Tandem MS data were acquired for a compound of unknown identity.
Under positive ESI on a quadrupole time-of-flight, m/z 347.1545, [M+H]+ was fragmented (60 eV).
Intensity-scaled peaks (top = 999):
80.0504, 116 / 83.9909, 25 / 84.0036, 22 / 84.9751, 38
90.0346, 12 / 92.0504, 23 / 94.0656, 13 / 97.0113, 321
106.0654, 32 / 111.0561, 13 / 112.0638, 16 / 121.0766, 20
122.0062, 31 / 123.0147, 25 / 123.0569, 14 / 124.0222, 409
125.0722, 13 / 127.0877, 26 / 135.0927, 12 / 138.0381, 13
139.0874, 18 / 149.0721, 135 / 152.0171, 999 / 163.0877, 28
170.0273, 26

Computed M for [M+H]+: 347.1545 - 1.0073 = 346.1472
Neutral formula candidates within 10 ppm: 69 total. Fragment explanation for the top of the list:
C14H23FN4O3S -0.8 ppm, 100%
C15H27N2O3PS -2.2 ppm, 100%
C17H22N4O2S +2.5 ppm, 100%
C16H27ClN2O2S -2.8 ppm, 100%
Rather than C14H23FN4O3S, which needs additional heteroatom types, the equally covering C17H22N4O2S is selected (+2.5 ppm, RDBE 9).
Identify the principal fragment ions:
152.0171 C7H6NOS+, loss of C10H17N3O
149.0721 C8H9N2O+, loss of C9H14N2OS
124.0222 C6H6NS+, loss of C11H17N3O2
122.0062 C6H4NS+, loss of C11H19N3O2
106.0654 C7H8N+, loss of C10H15N3O2S
80.0504 C5H6N+, loss of C12H17N3O2S
Annotation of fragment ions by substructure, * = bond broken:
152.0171 *C(=O)c1csc(C2CC2)n1
149.0721 *CC(*)c1c(C)nn(C)c1OC
124.0222 *c1csc(C2CC2)n1
122.0062 *c1csc(C2CC2)n1
Confirmed: COc1c(C2CCCN2C(=O)c2csc(C3CC3)n2)c(C)nn1C (C17H22N4O2S).
